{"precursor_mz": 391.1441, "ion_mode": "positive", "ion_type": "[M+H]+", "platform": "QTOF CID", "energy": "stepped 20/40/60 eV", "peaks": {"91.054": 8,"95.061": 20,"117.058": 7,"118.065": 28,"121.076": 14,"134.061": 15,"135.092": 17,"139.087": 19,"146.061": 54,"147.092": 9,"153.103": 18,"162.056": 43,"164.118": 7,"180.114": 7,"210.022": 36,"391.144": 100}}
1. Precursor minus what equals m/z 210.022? C9H15N3O
2. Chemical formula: C18H22N4O4S
3. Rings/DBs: 10
4. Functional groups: lactam; alcohol; sulfonamide; benzene ring; pyrrolidine; pyrazole
5. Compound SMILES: O=S(=O)(c1ccc2c(c1)CCC(=O)N2)N1CC(CO)C(c2cnn(C)c2)C1
